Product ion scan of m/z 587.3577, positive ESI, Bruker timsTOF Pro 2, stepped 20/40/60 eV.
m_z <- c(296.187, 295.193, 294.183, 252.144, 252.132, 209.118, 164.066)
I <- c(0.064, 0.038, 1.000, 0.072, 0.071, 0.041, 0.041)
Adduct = [2M+H]+
Formula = C15H23N3O3
Precursor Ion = C30H47N6O6+
Fragments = 294.183 C15H24N3O3+
Smiles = CC(C)Oc1cncc(C(=O)N2CC(O)C(N(C)C)C2)c1
